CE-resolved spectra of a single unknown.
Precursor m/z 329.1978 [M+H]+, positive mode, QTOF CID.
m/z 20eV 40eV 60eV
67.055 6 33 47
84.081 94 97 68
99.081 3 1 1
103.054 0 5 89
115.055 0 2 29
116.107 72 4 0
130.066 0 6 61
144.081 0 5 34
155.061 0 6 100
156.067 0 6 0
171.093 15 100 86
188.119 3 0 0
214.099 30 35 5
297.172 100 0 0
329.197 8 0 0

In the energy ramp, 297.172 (C17H21N4O+) starts as the base peak and 155.061 (C10H7N2+) ends as it.
FRAGMENTS	297.172 C17H21N4O+; 214.099 C12H12N3O+; 171.093 C11H11N2+; 155.061 C10H7N2+; 116.107 C6H14NO+; 84.081 C5H10N+; 67.055 C5H7+
FORMULA	C18H24N4O2
SMILES	COC1(CNC(=O)NCc2cccc(-c3cnn(C)c3)c2)CCC1
